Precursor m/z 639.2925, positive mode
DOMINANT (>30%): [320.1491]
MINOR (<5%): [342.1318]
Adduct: [2M+H]+
Neutral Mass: 319.1420
Formula: C17H21NO5
Precursor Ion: C34H43N2O10+
Fragments: 320.1491 C17H22NO5+
Instrument: Bruker timsTOF Pro 2
Collision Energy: 20 eV
Ccs: 232.4
